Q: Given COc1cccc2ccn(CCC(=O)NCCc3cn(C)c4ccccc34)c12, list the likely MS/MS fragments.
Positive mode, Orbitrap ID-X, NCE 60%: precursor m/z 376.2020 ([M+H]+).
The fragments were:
strong (>30%): 158.0965 [C11H12N+]
medium (5-30%): 160.0758 [C10H10NO+] 148.0758 [C9H10NO+] 143.0730 [C10H9N+] 132.0808 [C9H10N+] 130.0651 [C9H8N+]
weak (<5%): 117.0697 117.0573 [C8H7N+]
